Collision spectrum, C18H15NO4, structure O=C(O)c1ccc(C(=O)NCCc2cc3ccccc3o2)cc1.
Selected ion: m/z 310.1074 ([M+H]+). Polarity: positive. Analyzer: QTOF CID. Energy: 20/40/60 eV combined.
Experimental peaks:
310.1089 42
166.0507 687
149.0244 394
145.0657 999
127.0556 139
123.0445 33
121.0291 98
117.0707 784
115.0549 481
91.0546 236
79.0545 43
65.0391 43
Collision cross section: 174.8
